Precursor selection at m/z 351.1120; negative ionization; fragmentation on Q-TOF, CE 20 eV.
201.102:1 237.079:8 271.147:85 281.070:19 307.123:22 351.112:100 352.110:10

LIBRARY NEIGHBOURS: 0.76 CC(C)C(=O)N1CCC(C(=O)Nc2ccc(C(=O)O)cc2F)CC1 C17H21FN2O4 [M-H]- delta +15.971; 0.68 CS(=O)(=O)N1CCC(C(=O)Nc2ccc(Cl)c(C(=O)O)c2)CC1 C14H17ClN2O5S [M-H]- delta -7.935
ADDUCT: [M-H]-
FORMULA: C17H21ClN2O4
PRECURSOR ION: C17H20ClN2O4-
FRAGMENTS: 307.123 C16H20ClN2O2-; 281.070 C13H14ClN2O3-; 271.147 C16H19N2O2-; 237.079 C12H14ClN2O-
SMILES: CCCC(=O)N1CCCC(C(=O)Nc2ccc(Cl)c(C(=O)O)c2)C1
